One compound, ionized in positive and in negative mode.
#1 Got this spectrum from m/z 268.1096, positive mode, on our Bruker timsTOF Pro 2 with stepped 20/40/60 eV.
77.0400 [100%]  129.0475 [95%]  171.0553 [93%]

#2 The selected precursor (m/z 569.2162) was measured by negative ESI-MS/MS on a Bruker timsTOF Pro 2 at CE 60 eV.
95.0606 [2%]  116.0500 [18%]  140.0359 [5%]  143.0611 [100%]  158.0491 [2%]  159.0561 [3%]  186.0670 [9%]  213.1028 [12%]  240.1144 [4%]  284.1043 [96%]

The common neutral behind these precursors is 285.1129 from 268.1096 as [M+H-H2O]+, 285.1117 from 569.2162 as [2M-H]-.
Top-ranked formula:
C15H15N3O3
Assign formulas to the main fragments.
from the [2M-H]- precursor, 284.1043 C15H14N3O3-, 213.1028 C13H13N2O-, 186.0670 C10H8N3O-, 143.0611 C9H7N2-, 140.0359 C6H6NO3-
Name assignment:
(1s,3s)-3-(1-phenyl-1H-pyrazole-4-amido)cyclobutane-1-carboxylic acid
Annotation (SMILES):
O=C(NC1CC(C(=O)O)C1)c1cnn(-c2ccccc2)c1
